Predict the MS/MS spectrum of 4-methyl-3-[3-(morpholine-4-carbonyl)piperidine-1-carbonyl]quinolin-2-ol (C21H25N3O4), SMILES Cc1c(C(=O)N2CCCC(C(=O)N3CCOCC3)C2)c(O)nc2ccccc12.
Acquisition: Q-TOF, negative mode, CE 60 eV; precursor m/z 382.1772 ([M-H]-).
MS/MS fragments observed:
(158.0614 100)(C10H8NO-) (140.0503 13)(C10H6N-) (130.0657 8)(C9H8N-) (184.0402 7)(C11H6NO2-) (183.0563 6)(C11H7N2O-) (157.0531 5)(C10H7NO-)
CCS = 189.0
